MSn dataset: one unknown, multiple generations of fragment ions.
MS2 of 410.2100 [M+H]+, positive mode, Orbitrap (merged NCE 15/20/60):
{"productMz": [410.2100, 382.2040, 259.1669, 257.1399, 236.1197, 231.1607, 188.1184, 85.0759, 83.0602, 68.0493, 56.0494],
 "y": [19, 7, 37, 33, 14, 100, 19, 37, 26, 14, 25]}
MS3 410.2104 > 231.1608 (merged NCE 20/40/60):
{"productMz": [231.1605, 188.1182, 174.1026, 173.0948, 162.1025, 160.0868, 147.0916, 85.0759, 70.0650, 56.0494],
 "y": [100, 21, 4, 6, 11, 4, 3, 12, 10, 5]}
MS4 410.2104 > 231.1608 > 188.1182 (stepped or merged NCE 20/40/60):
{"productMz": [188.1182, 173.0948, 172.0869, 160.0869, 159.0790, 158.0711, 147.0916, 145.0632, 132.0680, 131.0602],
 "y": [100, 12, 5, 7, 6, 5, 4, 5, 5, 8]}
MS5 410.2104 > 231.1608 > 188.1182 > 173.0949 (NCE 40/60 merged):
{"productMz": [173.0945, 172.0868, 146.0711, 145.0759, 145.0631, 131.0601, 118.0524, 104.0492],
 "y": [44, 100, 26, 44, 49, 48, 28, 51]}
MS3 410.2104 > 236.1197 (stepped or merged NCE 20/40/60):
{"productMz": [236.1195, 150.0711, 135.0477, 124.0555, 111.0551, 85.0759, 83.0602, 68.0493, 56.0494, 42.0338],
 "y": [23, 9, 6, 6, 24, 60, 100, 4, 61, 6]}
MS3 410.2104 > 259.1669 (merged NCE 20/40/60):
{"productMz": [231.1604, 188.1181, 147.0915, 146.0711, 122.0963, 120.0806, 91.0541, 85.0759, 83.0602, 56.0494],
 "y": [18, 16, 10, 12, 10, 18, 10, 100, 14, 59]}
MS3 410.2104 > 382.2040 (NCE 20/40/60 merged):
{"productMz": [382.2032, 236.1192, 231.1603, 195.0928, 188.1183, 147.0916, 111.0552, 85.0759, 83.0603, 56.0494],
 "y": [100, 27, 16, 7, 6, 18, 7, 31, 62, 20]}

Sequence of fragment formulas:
C21H25FN7O+ -(C9H10N4)-> C12H15FN3O+
C21H25FN7O+ -(C8H6FNO)-> C13H19N6+
C21H25FN7O+ -(N2)-> C21H25FN5O+
Formula	C21H24FN7O
Smiles	CCc1cccc(-n2nnnc2N2CCN(C(=O)Nc3ccc(C)c(F)c3)CC2)c1
Name	4-[1-(3-ETHYLPHENYL)-1H-1,2,3,4-TETRAZOL-5-YL]-N-(3-FLUORO-4-METHYLPHENYL)PIPERAZINE-1-CARBOXAMIDE
